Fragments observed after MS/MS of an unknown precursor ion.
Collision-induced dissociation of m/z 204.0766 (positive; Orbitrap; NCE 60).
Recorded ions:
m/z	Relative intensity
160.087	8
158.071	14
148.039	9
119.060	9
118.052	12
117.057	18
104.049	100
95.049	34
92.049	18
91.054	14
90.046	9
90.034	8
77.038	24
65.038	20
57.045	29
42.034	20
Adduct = [M+H]+
Fragments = 160.087 C9H10N3+; 158.071 C9H8N3+; 95.049 C6H7O+; 77.038 C6H5+
Neutral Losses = CO2 (carbon dioxide) to 160.087, CH2O2 (formic acid (or H2O + CO)) to 158.071
Formula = C10H9N3O2
Rdbe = 8
Smiles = Cn1cnc(-c2ccc(C(=O)O)cc2)n1
